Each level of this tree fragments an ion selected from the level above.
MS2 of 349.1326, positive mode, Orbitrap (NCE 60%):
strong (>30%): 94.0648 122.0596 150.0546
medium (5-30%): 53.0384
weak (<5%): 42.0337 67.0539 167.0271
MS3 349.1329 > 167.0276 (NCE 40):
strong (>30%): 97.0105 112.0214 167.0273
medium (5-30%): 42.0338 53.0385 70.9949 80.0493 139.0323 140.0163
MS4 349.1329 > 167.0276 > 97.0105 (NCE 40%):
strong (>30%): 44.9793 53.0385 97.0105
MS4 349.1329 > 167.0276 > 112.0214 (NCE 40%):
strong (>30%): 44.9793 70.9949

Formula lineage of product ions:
C16H21N4O3S+ -(C9H14N2O2)-> C7H7N2OS+ -(C2HNO)-> C5H6NS+
Adduct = [M+H]+
Formula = C16H20N4O3S
Smiles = Cc1nc(C2CC2)oc1C(=O)Nc1nc(CN2CCOCC2)cs1
